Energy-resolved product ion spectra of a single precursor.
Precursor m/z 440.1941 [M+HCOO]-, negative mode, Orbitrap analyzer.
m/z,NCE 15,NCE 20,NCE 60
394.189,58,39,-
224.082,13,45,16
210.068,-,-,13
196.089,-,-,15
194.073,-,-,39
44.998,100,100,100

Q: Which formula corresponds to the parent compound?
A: C21H25N5O3
Q: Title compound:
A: N-[3-(MORPHOLIN-4-YL)PROPYL]-2-{2-OXO-3-PHENYL-1H,2H,3H-IMIDAZO[4,5-B]PYRIDIN-1-YL}ACETAMIDE
Q: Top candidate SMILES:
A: O=C(Cn1c(=O)n(-c2ccccc2)c2ncccc21)NCCCN1CCOCC1
